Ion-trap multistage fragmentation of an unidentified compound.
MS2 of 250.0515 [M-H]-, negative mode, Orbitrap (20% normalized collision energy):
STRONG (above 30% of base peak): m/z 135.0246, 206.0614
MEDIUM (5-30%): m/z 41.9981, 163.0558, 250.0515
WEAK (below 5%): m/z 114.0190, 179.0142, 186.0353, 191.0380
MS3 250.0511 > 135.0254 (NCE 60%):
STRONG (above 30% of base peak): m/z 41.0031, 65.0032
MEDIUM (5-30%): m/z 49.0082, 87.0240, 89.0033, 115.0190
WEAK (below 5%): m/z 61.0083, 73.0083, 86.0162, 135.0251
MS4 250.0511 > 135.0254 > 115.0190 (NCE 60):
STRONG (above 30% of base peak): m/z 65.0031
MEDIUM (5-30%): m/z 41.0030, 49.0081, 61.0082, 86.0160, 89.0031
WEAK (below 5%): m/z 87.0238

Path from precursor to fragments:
C12H9FNO4- -(C4H5NO3)-> C8H4FO- -(FH)-> C8H3O-
FORMULA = C12H10FNO4
SMILES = CC(NC(=O)c1cc2cc(F)ccc2o1)C(=O)O
